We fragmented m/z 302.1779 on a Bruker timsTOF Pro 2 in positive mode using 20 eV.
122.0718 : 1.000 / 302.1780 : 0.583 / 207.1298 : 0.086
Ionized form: [M+H]+. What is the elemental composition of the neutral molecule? C16H20FN5. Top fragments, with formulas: 207.1298 C12H16FN2+; 122.0718 C6H8N3+. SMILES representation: c1cnc(NCCN2CCN(c3ccc(F)cc3)CC2)cn1. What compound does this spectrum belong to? N-{2-[4-(4-fluorophenyl)piperazin-1-yl]ethyl}pyrazin-2-amine.
